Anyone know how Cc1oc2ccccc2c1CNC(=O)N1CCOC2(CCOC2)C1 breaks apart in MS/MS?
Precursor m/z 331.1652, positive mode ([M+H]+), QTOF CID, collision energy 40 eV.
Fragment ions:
170.082 75
145.066 100
142.087 23
140.071 13
101.061 15
98.061 17
83.050 25
70.030 12
